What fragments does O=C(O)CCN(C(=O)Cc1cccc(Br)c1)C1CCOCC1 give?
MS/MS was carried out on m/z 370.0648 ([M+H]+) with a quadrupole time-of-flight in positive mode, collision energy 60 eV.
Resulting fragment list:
> 30 %: 168.966
5–30 %: 89.040; 90.047; 114.093
≤ 5 %: 67.055; 70.066
CCS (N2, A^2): 177.2
